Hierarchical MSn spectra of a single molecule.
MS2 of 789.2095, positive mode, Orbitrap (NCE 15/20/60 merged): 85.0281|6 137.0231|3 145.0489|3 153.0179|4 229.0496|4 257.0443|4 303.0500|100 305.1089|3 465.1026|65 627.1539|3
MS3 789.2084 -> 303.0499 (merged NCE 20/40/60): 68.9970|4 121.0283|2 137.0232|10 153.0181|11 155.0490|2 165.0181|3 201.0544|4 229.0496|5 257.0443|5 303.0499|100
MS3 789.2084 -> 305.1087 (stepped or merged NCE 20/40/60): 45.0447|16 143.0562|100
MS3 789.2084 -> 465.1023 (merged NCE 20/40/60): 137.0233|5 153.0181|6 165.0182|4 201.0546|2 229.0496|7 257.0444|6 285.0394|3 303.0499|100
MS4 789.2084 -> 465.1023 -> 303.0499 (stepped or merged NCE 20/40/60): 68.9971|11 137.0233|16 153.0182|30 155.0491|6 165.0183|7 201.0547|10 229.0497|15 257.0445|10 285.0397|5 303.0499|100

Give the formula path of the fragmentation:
C33H41O22+ -(C18H30O15)-> C15H11O7+
C33H41O22+ -(C12H20O10)-> C21H21O12+ -(C6H10O5)-> C15H11O7+
Adduct	[M+H]+
Formula	C33H40O22
Class	Phenylpropanoids and polyketides > Flavonoids
Smiles	O=c1c(OC2OC(CO)C(O)C(O)C2O)c(-c2ccc(O)c(O)c2)oc2cc(OC3OC(COC4OC(CO)C(O)C(O)C4O)C(O)C(O)C3O)cc(O)c12
Name	Quercetin 3-O-beta-D-glucose-7-O-beta-D-gentiobioside
